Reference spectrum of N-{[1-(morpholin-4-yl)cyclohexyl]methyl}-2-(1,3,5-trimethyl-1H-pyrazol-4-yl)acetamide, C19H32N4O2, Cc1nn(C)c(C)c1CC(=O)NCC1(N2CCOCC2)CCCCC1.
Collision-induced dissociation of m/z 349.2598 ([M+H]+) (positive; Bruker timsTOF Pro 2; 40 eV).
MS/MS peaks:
abundant, > 30 %: 123.092 [C7H11N2+],151.087 [C8H11N2O+],262.192 [C15H24N3O+]
less abundant, 5–30 %: 95.086 [C7H11+],112.112 [C7H14N+],168.113 [C8H14N3O+]
low abundance, ≤ 5 %: 67.054 [C5H7+],88.076 [C4H10NO+]
